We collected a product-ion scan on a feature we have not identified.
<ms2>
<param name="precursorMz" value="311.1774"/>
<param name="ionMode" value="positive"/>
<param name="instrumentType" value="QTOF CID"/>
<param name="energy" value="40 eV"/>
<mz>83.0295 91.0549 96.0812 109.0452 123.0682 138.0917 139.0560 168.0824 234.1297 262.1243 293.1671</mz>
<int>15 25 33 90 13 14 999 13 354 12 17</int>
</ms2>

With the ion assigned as [M+H]+, the free molecule has mass 311.1774 - 1.0073 = 310.1701.
26 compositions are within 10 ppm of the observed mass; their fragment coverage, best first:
C16H23FN2O3 +2.7 ppm, 99%
C16H26N2O2S -4.4 ppm, 93%
C19H22N2O2 +6.4 ppm, 93%
m/z 109.0452 is explained by C16H23FN2O3 as C7H6F+; no subformula of C19H22N2O2 matches it.
Taking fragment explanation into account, C16H23FN2O3 ranks highest (+2.7 ppm; RDBE 6).
Given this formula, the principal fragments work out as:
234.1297 C14H17FNO+, loss of C2H7NO2
139.0560 C8H8FO+, loss of C8H16N2O2
109.0452 C7H6F+, loss of C9H18N2O3; fluorobenzyl
96.0812 C6H10N+, loss of C10H14FNO3
Verdict: 2-{1-[(3-fluoro-5-methoxyphenyl)methyl]-3-hydroxypiperidin-3-yl}-N-methylacetamide, formula C16H23FN2O3, SMILES CNC(=O)CC1(O)CCCN(Cc2cc(F)cc(OC)c2)C1.
Spatial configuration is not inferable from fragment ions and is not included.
